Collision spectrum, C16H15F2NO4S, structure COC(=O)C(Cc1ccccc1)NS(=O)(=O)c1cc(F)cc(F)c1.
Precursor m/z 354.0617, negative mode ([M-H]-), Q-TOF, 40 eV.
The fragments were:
ProductMz:
93.015, 113.021, 129.016, 159.980, 176.983, 203.068, 294.041
Intensity:
4.9, 60.7, 4.8, 2.9, 100.0, 15.7, 3.1
ann:
C6H2F-, C6H3F2-, -, C6H2F2OS-, C6H3F2O2S-, -, C14H10F2NO2S-
Collision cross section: 174.1
